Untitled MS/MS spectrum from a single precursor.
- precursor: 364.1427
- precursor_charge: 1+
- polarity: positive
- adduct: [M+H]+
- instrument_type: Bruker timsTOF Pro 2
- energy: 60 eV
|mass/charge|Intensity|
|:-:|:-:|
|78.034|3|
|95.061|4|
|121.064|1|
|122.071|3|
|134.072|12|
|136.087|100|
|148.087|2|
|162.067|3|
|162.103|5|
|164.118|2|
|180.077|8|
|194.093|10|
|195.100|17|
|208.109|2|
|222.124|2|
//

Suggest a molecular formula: C18H22ClN3O3
Inferred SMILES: COC(=O)C1CCn2c(CCCOc3ccc(Cl)cc3C)nnc2C1
What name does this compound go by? methyl 3-[3-(4-chloro-2-methylphenoxy)propyl]-5H,6H,7H,8H-[1,2,4]triazolo[4,3-a]pyridine-7-carboxylate
